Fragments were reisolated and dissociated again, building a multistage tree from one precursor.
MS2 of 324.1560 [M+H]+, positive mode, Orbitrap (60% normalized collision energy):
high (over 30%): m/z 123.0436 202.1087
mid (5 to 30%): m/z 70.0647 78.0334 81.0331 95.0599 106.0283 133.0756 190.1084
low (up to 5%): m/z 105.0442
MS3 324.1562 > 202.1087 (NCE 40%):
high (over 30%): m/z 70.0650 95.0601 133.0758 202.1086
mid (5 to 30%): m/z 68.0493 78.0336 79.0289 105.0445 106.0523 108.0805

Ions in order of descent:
C16H18N7O+ -(C6H6N2O)-> C10H12N5+
Formula: C16H17N7O
Smiles: C1CCN(c2ccc3nnc(CNC(=O)c4ccncc4)n3n2)C1
